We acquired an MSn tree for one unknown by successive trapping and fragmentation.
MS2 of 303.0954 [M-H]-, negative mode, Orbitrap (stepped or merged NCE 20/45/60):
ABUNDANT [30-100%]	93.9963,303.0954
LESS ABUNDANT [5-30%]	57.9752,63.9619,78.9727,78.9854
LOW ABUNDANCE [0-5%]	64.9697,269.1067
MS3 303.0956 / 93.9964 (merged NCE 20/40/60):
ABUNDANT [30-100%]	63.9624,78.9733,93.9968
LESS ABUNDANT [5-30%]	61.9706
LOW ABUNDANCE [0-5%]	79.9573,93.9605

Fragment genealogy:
C11H19N4O2S2-, minus C10H15N3S gives CH4NO2S-
Q: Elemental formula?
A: C11H20N4O2S2
Q: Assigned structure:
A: CC(C)c1nsc(CN2CCC(NS(C)(=O)=O)C2)n1
